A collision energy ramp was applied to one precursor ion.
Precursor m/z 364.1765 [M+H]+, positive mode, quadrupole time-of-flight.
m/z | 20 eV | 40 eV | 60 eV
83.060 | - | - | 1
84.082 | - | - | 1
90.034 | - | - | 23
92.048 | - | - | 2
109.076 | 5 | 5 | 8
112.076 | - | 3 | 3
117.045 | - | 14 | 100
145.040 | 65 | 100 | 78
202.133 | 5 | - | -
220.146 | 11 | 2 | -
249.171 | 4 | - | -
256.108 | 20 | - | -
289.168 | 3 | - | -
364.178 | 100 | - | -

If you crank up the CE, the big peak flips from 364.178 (C20H22N5O2+) to 117.045 (C7H5N2+).
Suggest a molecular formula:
C20H21N5O2
Proposed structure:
Cc1ccc(NC(=O)C2CCN(C(=O)c3ccc4[nH]cnc4c3)CC2)nc1
